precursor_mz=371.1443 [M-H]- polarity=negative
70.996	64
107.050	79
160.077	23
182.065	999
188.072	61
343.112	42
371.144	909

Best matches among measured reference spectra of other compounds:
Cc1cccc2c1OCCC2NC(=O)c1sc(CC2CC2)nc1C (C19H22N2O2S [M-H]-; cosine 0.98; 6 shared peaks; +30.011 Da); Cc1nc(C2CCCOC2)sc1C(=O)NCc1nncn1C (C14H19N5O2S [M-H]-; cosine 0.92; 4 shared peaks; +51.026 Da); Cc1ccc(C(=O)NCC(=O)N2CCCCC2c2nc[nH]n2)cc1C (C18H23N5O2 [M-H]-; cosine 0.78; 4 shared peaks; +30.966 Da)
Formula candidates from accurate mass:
C20H24N2O3S (+2.2 ppm), C14H29O9P (-9.0 ppm), C15H29ClO8 (-9.5 ppm); 96 CHNOPSFCl formulas within 10 ppm
Q: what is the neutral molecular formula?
C20H24N2O3S
Main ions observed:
188.072 C11H10NO2-; 182.065 C9H12NOS-; 107.050 C7H7O-
Can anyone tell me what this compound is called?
4-methyl-N-[(4R)-8-methyl-3,4-dihydro-2H-1-benzopyran-4-yl]-2-(oxan-3-yl)-1,3-thiazole-5-carboxamide
Best-matching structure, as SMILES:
Cc1cccc2c1OCCC2NC(=O)c1sc(C2CCCOC2)nc1C
Instrument:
Bruker timsTOF Pro 2
Collision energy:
20 eV
Collision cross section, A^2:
201.2
